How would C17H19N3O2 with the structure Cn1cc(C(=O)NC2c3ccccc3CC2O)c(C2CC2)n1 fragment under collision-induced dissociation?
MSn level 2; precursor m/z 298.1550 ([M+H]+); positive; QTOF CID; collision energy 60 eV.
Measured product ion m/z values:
<mz>77.038 78.033 79.053 80.049 83.061 91.054 92.049 93.045 93.057 94.065 95.061 103.055 105.045 105.070 106.050 108.045 115.051 115.055 121.076 149.074</mz>
<h>78 7 44 100 7 20 14 38 23 85 17 40 23 73 28 17 5 18 72 15</h>
<ion>"C6H5+" "C5H4N+" "C6H7+" "" "C4H7N2+" "C7H7+" "C6H6N+" "C5H5N2+" "C6H7N+" "" "C5H7N2+" "C8H7+" "C6H5N2+" "C8H9+" "" "" "" "C9H7+" "C7H9N2+" ""</ion>
CCS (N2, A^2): 168.7
